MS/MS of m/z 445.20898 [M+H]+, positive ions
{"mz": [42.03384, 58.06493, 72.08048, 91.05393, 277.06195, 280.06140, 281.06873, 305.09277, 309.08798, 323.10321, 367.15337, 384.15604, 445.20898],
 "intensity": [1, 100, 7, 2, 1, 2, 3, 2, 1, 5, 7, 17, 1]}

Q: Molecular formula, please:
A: C22H28N4O6
Q: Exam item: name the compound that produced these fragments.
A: Banoxantrone
Q: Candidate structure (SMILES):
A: Oc1ccc(O)c2c1C(=O)c1c(NCC[N+](C)(C)[O-])ccc(NCC[N+](C)(C)[O-])c1C2=O
Q: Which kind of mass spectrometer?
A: Orbitrap ID-X
Q: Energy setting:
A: NCE 15/20/60 merged
